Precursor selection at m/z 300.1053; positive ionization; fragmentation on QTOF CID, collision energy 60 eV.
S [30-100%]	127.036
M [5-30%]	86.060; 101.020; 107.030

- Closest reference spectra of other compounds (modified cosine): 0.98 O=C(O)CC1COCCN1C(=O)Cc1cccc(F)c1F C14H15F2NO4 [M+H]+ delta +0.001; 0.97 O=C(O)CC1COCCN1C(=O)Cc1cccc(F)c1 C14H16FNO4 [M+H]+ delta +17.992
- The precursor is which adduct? [M+H]+
- Write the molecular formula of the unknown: C14H15F2NO4
- What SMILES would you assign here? O=C(O)CC1COCCN1C(=O)Cc1c(F)cccc1F
